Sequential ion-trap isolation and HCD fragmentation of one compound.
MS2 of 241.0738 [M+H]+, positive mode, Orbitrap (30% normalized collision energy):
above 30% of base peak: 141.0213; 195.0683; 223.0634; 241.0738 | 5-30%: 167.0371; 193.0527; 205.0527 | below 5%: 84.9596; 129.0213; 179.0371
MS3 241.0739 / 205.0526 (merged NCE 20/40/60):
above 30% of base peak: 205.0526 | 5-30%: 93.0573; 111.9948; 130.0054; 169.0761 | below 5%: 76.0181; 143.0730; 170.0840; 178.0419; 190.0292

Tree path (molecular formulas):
C11H14ClN2O2+, minus H4O2 gives C11H10ClN2+
Formula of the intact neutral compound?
C11H13ClN2O2
Which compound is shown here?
1-(5-chloropyridin-2-yl)piperidine-4-carboxylic acid
What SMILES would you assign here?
O=C(O)C1CCN(c2ccc(Cl)cn2)CC1
